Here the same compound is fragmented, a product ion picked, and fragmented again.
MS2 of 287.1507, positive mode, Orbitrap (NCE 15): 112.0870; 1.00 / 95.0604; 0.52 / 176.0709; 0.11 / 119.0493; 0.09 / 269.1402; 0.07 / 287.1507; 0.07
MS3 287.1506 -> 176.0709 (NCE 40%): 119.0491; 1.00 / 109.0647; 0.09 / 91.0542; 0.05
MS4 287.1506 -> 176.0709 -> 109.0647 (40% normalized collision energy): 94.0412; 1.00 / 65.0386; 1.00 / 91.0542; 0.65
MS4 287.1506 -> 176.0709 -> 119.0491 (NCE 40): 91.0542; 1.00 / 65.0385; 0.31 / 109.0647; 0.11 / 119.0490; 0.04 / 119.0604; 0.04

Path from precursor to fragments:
C15H19N4O2+ -(C5H9N3)-> C10H10NO2+ -(C2H3NO)-> C8H7O+
ADDUCT: [M+H]+
FORMULA: C15H18N4O2
SMILES: Cc1ccc(C(=O)NCC(=O)NCc2ccn(C)n2)cc1
